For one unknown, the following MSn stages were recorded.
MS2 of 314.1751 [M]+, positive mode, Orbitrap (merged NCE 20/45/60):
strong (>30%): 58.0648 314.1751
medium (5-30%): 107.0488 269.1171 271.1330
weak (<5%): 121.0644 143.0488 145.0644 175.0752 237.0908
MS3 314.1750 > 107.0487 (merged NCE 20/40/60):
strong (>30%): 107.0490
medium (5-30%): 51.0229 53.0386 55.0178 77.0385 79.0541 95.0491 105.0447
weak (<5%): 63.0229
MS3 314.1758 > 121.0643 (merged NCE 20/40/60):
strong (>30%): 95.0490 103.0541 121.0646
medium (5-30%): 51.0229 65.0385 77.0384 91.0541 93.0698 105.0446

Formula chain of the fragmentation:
C19H24NO3+ -(C12H17NO2)-> C7H7O+
C19H24NO3+ -(C11H15NO2)-> C8H9O+
Q: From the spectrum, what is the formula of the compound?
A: C19H24NO3+
Q: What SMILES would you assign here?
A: COc1cc2c(cc1O)C(Cc1ccc(O)cc1)[N+](C)(C)CC2
Q: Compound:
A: Magnocurarine
